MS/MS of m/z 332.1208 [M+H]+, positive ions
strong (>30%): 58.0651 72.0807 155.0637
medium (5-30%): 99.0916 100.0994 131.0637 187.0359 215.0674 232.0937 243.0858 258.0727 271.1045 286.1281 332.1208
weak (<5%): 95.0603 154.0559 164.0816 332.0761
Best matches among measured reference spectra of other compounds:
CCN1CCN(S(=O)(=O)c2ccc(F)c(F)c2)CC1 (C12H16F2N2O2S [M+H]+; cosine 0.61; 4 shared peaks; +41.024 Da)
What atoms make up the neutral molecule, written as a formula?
C12H21N5O2S2
Losses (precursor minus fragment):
NO2 (a nitro radical) to 286.1281
Motif-indicating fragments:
58.0651 = dimethyliminium
Which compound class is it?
Azoles / Thiazoles
What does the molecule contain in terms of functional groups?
tertiary amine, nitro, thioether, thiazole
Any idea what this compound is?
Axid Ar
Annotated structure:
CNC(=C[N+](=O)[O-])NCCSCc1csc(CN(C)C)n1
MS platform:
Orbitrap ID-X
CE:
20% (normalized)
